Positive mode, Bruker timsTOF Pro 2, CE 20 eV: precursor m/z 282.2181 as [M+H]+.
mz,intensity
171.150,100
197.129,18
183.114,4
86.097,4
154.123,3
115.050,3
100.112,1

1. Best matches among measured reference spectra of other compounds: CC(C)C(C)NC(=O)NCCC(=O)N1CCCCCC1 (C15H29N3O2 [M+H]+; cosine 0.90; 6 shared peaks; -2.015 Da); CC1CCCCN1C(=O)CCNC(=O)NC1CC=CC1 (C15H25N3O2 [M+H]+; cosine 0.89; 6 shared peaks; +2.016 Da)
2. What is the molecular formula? C15H27N3O2
3. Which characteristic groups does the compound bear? amide, urea
4. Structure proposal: C1CCC(NC(=O)NCCC(=O)NC2CCCCC2)C1
5. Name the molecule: N-cyclohexyl-3-[(cyclopentylcarbamoyl)amino]propanamide
